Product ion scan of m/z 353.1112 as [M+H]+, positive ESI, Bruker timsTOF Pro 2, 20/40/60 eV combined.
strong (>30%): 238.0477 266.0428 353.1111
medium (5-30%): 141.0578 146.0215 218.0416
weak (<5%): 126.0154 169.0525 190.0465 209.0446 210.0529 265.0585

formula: C17H15F3N2O3
groups: amide, benzene ring, pyridine, trifluoromethyl
smiles: C1(NC(=O)c2ccc(Oc3ccc(C(F)(F)F)cn3)cc2)CCOC1
